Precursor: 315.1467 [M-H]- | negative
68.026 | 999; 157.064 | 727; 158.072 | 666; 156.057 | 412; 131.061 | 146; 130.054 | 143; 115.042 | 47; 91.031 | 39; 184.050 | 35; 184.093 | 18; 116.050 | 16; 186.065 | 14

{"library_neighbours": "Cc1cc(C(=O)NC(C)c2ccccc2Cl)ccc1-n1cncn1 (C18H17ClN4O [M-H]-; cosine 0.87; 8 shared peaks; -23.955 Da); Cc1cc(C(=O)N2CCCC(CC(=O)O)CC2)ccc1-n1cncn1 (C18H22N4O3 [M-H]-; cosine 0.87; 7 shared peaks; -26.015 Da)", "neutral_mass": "316.1535", "formula": "C16H20N4O3", "groups": "amide, benzene ring", "smiles": "CCOC1COCC1NC(=O)c1ccc(-n2cncn2)c(C)c1", "instrument": "Bruker timsTOF Pro 2", "collision_energy": "60 eV", "ccs": "183.3"}
